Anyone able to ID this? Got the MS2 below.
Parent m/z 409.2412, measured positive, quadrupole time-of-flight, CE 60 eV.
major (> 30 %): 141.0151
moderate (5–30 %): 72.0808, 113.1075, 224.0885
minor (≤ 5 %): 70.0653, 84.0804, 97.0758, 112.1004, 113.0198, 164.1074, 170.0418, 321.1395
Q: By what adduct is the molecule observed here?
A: [M+H]+
Q: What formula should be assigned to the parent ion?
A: C21H31F2N4O2+
Q: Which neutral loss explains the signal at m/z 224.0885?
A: C9H19N3O
Q: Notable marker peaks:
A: 84.0804 = tetrahydropyridinium (piperidine type)
Q: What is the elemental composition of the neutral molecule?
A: C21H30F2N4O2
Q: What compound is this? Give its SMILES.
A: CN(C)CCN1CCN(C(=O)C2CCN(C(=O)c3ccc(F)cc3F)CC2)CC1
